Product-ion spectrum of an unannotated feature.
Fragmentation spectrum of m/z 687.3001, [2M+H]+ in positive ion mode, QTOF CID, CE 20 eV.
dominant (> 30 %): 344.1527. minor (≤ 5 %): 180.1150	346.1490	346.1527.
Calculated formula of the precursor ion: C32H51N2O10S2+. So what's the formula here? C16H25NO5S. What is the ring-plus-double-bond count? 5. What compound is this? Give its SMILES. CCOc1cc(S(=O)(=O)NCC2CCCO2)c(OCC)cc1C.
